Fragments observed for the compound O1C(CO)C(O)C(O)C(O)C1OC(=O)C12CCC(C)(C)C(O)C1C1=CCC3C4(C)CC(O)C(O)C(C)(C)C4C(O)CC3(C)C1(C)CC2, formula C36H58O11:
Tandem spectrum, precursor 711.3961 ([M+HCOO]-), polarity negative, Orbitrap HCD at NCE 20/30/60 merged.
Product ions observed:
(59.0135 | 3) [C2H3O2-];
(71.0136 | 2) [C3H3O2-];
(71.0499 | 2) [C4H7O-];
(73.0292 | 5) [C3H5O2-];
(101.0239 | 3) [C4H5O3-];
(207.0501 | 10) [C7H11O7-];
(305.2107 | 4) [C19H29O3-];
(349.1995 | 7) [C20H29O5-];
(485.3263 | 6) [C30H45O5-];
(503.3361 | 100) [C30H47O6-];
(711.3936 | 13)
